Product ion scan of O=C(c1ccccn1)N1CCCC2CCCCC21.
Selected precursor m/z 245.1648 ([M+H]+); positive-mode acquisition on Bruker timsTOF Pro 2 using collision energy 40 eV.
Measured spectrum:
67.055 ... 6 "C5H7+", 77.039 ... 2 "C6H5+", 78.034 ... 100 "C5H4N+", 79.055 ... 13 "C6H7+", 81.070 ... 44 "C6H9+", 95.086 ... 7 "C7H11+", 105.045 ... 4 "C6H5N2+", 106.030 ... 36 "C6H4NO+", 123.057 ... 4 "C6H7N2O+", 135.056 ... 8 "C7H7N2O+"
